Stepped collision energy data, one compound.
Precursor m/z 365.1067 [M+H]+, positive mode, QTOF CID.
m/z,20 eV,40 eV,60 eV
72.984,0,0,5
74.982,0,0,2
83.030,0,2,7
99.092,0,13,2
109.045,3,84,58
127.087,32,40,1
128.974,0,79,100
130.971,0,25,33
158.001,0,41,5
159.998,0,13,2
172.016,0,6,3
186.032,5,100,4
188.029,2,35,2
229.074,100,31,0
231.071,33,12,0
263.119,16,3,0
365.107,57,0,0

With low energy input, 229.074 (C10H14ClN2O2+) is the prominent product ion; with high energy input, 128.974 (C5H2ClO2+) is.
Q: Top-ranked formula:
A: C18H18ClFN2O3
Q: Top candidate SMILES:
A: O=C(Cc1cccc(F)c1)N1CCCN(C(=O)c2ccc(Cl)o2)CC1
